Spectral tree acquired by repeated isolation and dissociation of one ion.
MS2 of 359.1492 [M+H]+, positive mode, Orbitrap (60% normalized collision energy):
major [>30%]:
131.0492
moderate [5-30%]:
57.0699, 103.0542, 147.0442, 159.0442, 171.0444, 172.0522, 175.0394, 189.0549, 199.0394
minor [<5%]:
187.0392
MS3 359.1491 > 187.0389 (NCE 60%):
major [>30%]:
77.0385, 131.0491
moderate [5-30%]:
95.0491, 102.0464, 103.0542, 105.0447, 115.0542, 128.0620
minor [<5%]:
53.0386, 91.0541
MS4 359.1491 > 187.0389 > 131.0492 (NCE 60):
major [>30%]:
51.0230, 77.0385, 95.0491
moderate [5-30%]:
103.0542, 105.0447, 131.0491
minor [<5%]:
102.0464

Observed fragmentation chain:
C20H23O6+ -(C9H16O3)-> C11H7O3+ -(C2O2)-> C9H7O+
Molecular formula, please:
C20H22O6
Which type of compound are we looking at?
Phenylpropanoids and polyketides / Coumarins and derivatives
Resolved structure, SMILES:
c1cc(OC)c(C2OCC(=C)C2OC(=O)CC(C)C)c2oc(=O)ccc12
